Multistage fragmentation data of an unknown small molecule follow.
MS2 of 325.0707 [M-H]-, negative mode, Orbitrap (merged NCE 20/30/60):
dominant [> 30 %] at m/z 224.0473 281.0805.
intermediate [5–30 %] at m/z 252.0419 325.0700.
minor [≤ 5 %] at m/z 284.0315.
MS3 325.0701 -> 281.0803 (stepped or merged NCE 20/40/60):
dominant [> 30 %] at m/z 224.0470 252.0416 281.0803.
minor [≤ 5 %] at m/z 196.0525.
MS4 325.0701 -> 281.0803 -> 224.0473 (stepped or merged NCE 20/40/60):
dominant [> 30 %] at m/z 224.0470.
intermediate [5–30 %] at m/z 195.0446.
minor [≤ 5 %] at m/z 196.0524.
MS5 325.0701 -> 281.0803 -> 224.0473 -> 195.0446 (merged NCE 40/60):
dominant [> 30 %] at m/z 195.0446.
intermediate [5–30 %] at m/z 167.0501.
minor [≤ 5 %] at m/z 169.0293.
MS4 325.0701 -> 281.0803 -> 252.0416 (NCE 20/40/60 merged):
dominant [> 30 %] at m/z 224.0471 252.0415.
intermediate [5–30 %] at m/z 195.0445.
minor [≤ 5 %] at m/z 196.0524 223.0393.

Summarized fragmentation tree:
C18H13O6- -(CO2)-> C17H13O4- -(C3H5O)-> C14H8O3- -(CHO)-> C13H7O2-
C18H13O6- -(CO2)-> C17H13O4- -(C2H5)-> C15H8O4-
{"formula": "C18H14O6", "class": "Benzenoids > Anthracenes > Anthracenecarboxylic acids and derivatives", "smiles": "CCCc1c(C(=O)O)cc2c(c1O)C(=O)c1c(O)cccc1C2=O"}
